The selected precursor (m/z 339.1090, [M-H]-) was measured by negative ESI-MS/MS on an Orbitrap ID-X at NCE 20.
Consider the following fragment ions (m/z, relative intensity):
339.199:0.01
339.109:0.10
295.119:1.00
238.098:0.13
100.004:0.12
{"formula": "C17H16N4O4", "smiles": "c1cccc(CCc2cc(=O)c(C(=O)NCC(=O)O)c3nc[nH]n23)c1", "name": "Enarodustat"}
